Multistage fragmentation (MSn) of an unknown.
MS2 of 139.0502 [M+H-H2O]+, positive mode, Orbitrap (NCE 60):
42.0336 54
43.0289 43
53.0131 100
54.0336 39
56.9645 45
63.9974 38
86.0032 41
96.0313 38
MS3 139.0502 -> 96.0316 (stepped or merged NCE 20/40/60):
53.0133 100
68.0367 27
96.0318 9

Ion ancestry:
C6H7N2O2+ -(C2H3O)-> C4H4N2O+
formula: C6H8N2O3
smiles: COc1cc(C(=O)O)nn1C
